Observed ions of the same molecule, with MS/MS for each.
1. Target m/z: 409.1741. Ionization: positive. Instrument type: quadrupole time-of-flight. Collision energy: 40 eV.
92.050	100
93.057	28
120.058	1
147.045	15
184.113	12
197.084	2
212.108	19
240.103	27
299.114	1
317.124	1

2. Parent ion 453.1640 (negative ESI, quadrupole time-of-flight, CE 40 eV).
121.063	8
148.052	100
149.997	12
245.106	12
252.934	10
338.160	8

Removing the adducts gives 408.1668 from 409.1741 as [M+H]+, 408.1658 from 453.1640 as [M+HCOO]-.
{"formula": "C21H23F3N2O3", "fragments": "from the [M+H]+ precursor, 93.057 C6H7N+; 92.050 C6H6N+", "smiles": "Cc1cc(C(=O)N2CCCC2C(O)C(F)(F)F)cc(C)c1OCc1cccnc1"}
